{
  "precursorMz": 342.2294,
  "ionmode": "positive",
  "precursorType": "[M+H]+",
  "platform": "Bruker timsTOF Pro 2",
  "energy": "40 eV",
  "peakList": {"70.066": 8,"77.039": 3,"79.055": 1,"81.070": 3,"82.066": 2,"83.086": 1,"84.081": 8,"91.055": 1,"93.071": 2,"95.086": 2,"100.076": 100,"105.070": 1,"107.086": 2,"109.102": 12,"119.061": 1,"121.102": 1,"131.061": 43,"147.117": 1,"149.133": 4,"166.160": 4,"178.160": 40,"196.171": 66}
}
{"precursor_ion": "C19H28N5O+", "fragments": "196.171 C12H22NO+, 178.160 C12H20N+, 166.160 C11H20N+, 149.133 C11H17+, 109.102 C8H13+, 84.081 C5H10N+, 77.039 C6H5+, 70.066 C4H8N+", "formula": "C19H27N5O", "rdbe": "9", "smiles": "CC1(O)CCCCC1C1CCCN1Cc1nnnn1-c1ccccc1", "name": "1-methyl-2-{1-[(1-phenyl-1H-1,2,3,4-tetrazol-5-yl)methyl]pyrrolidin-2-yl}cyclohexan-1-ol"}
